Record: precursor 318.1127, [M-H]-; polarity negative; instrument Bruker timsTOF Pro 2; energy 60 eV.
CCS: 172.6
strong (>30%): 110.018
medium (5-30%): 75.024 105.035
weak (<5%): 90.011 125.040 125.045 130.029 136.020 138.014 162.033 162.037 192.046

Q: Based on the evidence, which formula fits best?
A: C15H17F4NO2
Q: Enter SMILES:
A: COc1ccc(C(=O)NC2CCCC(C(F)(F)F)C2)cc1F
